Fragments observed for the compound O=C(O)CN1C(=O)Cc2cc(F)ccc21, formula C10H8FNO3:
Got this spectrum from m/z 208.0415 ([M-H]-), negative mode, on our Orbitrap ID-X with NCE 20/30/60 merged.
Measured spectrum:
114.0344: 6, 134.0408: 39, 146.0408: 4, 149.0277: 45, 164.0511: 100, 208.0408: 10
